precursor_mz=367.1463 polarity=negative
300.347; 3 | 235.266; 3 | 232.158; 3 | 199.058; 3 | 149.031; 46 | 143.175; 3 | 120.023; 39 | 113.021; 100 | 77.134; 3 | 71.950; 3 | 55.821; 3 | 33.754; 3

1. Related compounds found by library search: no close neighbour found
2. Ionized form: [M-H]-
3. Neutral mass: 368.1548
4. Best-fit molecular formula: C18H22F2N2O4
5. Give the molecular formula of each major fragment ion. 199.058 C10H9F2O2-, 113.021 C6H3F2-
6. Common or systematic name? 3-[1-(1-acetylpiperidin-4-yl)-N-[(2,3-difluorophenyl)methyl]formamido]propanoic acid
7. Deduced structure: CC(=O)N1CCC(C(=O)N(CCC(=O)O)Cc2cccc(F)c2F)CC1
8. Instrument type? Bruker timsTOF Pro 2
9. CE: 60 eV
10. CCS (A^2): 195.8
